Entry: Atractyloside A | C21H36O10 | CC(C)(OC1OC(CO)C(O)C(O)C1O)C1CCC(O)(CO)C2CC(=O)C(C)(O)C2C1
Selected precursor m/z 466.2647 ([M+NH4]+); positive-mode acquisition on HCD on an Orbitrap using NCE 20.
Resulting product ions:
191.143:10 205.159:4 215.144:14 223.170:5 233.154:61 251.165:100 269.175:21
